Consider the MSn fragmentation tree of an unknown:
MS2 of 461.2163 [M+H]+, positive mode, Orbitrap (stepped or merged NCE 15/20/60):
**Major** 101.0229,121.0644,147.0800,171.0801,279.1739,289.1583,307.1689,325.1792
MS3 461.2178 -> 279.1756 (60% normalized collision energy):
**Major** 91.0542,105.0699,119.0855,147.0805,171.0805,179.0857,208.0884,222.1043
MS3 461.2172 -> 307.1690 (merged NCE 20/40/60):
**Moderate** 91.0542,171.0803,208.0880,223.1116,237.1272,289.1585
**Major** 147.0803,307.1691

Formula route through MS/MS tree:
C25H33O8+ -(C5H10O7)-> C20H23O+
C25H33O8+ -(C4H10O6)-> C21H23O2+
{"formula": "C25H32O8", "class": "Pregnane steroids", "smiles": "CC12C=CC(=O)C=C1CCC1C2C(O)CC2(C)C1CCC2(O)C(=O)COC(=O)CCC(=O)O", "name": "Prednisolone hemisuccinate"}
